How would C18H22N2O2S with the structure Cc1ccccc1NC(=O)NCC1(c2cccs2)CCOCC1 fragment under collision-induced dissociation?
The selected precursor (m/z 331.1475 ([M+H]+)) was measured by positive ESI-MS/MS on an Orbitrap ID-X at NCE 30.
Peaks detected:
# high, above 30% of base peak
108.0807, 135.0262, 137.0419, 163.0575, 181.0680
# mid, 5-30%
83.0490, 97.0106, 97.0647, 151.0864, 163.0865, 198.0947, 224.0737, 230.0267, 331.1460
# low, below 5%
102.1274, 129.0697, 134.0600, 151.0577, 169.0682
